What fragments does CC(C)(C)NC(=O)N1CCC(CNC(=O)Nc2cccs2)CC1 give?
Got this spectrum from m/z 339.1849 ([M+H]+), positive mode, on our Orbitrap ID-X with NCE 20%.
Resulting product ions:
Abundant, 30-100%: 141.1021 [C7H13N2O+]	240.1165 [C11H18N3OS+]	266.0957 [C12H16N3O2S+]	283.1224 [C12H19N4O2S+] | Less abundant, 5-30%: 100.0214 [C4H6NS+]	115.1229 [C6H15N2+]	184.1080 [C8H14N3O2+]	240.1708 [C12H22N3O2+]	339.1843 [C16H27N4O2S+] | Low abundance, 0-5%: 98.0964 [C6H12N+]	158.1287 [C7H16N3O+]	167.0816 [C8H11N2O2+]
